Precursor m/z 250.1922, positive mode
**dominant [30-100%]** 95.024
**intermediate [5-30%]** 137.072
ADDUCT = [M+H]+
FORMULA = C14H23N3O
GROUPS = amide, pyrazole
SMILES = C=CCC(C)(C)CNC(=O)c1ccn(C(C)C)n1
INSTRUMENT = Bruker timsTOF Pro 2
COLLISION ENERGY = 40 eV
CCS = 160.8
